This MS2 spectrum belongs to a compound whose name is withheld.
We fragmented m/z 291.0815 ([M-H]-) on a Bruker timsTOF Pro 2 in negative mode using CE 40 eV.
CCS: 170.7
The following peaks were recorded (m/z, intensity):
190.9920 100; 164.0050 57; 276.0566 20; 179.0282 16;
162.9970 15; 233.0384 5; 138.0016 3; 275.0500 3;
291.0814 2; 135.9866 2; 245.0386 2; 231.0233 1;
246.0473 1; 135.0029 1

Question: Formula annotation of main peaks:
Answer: 276.0566 C13H12N2O3S-; 190.9920 C8H3N2O2S-; 179.0282 C8H7N2OS-; 164.0050 C7H4N2OS-; 162.9970 C7H3N2OS-
Question: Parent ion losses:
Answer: CH3 (a methyl radical) to 276.0566
Question: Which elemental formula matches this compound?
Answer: C14H16N2O3S
Question: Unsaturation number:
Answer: 8
Question: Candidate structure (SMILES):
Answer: O1CCCC(C(=O)Nc2nc3c(OC)cccc3s2)C1
